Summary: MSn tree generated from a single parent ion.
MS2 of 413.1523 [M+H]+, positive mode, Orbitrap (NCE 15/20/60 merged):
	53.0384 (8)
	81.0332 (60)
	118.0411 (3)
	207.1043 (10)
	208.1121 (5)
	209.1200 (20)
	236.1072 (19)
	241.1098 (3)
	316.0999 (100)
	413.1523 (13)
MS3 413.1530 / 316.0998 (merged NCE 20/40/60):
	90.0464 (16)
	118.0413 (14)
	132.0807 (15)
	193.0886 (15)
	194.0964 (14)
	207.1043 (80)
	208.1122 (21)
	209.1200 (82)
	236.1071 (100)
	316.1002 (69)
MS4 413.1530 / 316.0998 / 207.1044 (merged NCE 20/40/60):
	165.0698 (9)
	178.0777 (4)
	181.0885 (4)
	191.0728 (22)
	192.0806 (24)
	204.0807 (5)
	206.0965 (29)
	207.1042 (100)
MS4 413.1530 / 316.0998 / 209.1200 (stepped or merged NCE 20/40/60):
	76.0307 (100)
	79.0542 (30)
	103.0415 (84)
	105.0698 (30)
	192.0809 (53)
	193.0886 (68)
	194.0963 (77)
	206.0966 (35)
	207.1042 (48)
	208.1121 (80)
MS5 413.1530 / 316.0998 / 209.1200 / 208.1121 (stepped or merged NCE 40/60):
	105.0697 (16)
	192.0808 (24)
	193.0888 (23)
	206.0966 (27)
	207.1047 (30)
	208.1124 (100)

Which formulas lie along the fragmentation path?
C22H25N2O4S+, minus C5H7NO gives C17H18NO3S+, minus C2H5O3S gives C15H13N+
C22H25N2O4S+, minus C5H7NO gives C17H18NO3S+, minus C2H3O3S gives C15H15N+, minus H gives C15H14N+
formula	C22H24N2O4S
smiles	Cc1ccc(N(Cc2ccc(C(=O)NCc3ccco3)cc2)S(C)(=O)=O)cc1C
